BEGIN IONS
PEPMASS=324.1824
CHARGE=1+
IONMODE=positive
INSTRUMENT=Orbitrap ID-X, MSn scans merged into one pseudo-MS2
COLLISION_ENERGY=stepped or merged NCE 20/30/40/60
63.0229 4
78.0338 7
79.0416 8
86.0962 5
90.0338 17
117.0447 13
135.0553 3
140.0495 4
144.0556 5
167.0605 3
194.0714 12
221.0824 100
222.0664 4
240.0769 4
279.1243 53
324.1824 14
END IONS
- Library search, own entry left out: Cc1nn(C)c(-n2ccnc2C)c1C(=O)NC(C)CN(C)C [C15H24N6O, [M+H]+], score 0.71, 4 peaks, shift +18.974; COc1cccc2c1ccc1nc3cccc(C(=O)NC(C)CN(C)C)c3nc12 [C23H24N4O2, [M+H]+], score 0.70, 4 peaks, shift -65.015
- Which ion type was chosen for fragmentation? [M+H]+
- Formula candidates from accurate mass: C10H23ClFN9 (+0.7 ppm), C18H21N5O (+1.6 ppm), C16H26N3O2P (-3.5 ppm); 11 CHNOPSFCl formulas within 5 ppm
- Which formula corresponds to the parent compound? C18H21N5O
- Structure, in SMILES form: CC(CN(C)C)NC(=O)c1cccc2[nH]c(-c3ccncc3)nc12
